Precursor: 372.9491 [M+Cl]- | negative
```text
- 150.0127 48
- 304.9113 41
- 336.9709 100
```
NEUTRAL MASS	337.9796
CANDIDATE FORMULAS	C13H8Cl2N4OS (+0.3 ppm), C9H3FN8O2S2 (-2.2 ppm), C8H12Cl2O10 (-3.1 ppm), C13H4F2N2O5S (-3.6 ppm), C18H4ClFO4 (+4.4 ppm); 55 CHNOPSFCl formulas within 5 ppm
FORMULA	C13H8Cl2N4OS
FRAGMENTS	336.9709 C13H7Cl2N4OS-; 150.0127 C6H4N3S-
NAME	BTdCPU
SMILES	O=C(Nc1ccc(Cl)c(Cl)c1)Nc1ccc2nnsc2c1
INSTRUMENT	Orbitrap ID-X
COLLISION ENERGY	NCE 15%
